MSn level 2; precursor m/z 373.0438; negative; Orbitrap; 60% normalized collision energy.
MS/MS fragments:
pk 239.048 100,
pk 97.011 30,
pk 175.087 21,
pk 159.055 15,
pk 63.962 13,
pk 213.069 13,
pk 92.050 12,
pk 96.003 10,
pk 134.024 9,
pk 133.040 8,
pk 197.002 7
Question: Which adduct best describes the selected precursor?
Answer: [M+Cl]-
Question: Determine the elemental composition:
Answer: C15H18N2O3S2
Question: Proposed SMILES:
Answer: CC(C)NS(=O)(=O)c1ccc(NC(=O)Cc2cccs2)cc1
